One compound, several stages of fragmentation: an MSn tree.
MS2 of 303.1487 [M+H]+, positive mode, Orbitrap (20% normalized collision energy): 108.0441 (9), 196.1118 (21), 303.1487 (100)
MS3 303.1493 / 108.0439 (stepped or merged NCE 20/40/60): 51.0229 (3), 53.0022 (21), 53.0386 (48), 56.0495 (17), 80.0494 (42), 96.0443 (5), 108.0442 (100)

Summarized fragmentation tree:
C20H19N2O+, minus C14H13N gives C6H6NO+
{"formula": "C20H18N2O", "name": "N,N-dibenzylpyridine-3-carboxamide", "smiles": "O=C(c1cccnc1)N(Cc1ccccc1)Cc1ccccc1"}
